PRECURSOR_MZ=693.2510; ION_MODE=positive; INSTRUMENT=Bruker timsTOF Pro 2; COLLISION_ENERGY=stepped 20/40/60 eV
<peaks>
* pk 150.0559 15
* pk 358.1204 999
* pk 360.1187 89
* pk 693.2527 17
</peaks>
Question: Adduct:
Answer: [2M+Na]+
Question: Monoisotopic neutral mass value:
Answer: 335.1304
Question: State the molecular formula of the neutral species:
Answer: C16H21N3O3S
Question: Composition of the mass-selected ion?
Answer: C32H42N6NaO6S2+
Question: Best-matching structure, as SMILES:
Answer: CC(C)n1cnc(S(=O)(=O)N2CCc3ccccc3C2CO)c1
